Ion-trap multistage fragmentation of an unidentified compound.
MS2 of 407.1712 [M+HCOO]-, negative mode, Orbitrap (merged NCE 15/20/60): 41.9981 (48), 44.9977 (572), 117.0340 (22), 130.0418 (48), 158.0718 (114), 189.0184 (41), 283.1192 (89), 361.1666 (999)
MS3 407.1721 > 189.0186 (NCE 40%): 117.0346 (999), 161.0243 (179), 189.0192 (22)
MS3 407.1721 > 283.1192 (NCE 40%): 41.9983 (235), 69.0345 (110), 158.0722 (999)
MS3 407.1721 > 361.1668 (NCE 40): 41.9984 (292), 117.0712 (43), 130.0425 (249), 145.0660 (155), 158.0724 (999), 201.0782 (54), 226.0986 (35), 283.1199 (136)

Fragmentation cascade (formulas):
C22H23N4O4- -(C7H8O2)-> C15H15N4O2-
C22H23N4O4- -(CH2O2)-> C21H21N4O2-
Formula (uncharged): C21H22N4O2
Structure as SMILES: Cn1cc(C(=O)NCC2(C(O)c3ccccc3)CC2)c(-c2cccnc2)n1
